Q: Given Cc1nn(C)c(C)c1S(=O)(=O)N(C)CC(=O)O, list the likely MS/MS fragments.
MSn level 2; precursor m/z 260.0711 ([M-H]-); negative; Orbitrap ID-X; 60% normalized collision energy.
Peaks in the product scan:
[63.962, 86] "O2S-"
[64.970, 59] "HO2S-"
[93.045, 76] "C5H5N2-"
[94.053, 177] "C5H6N2-"
[107.061, 305] "C6H7N2-"
[109.077, 1000] "C6H9N2-"
[153.066, 103]
[173.038, 236] "C6H9N2O2S-"
